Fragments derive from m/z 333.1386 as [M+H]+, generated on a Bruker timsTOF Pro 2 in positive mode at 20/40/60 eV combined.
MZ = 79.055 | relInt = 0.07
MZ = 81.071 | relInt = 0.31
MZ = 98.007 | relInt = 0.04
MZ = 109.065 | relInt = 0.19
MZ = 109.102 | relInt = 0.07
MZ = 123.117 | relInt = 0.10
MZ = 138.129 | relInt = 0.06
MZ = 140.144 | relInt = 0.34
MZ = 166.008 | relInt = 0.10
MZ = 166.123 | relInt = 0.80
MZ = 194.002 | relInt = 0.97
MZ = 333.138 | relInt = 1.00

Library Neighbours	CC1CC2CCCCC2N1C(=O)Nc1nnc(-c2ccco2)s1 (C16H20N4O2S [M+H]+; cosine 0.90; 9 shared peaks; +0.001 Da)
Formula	C16H20N4O2S
Smiles	o1cccc1-c1nnc(NC(=O)N2CC(C)C3CCCCC32)s1
